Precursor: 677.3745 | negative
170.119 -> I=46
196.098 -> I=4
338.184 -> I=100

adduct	[2M-H]-
formula	C15H25N5O4
groups	carboxylic acid, urea
smiles	CC(NC(=O)NCc1nc(N(C)C)no1)C1CC(C(=O)O)C1(C)C
instrument	Bruker timsTOF Pro 2
collision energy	stepped 20/40/60 eV
ccs	256.5
